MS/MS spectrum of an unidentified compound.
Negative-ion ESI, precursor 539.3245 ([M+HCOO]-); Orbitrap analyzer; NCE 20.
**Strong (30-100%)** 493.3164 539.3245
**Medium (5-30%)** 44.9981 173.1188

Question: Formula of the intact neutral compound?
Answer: C28H46O7
Question: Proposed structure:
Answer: CC(CC(O)C(C)(O)C1CCC2(O)C3=CC(=O)C4CC(O)C(O)CC4(C)C3CCC12C)C(C)(C)O
Question: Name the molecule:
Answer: Makisteron-A
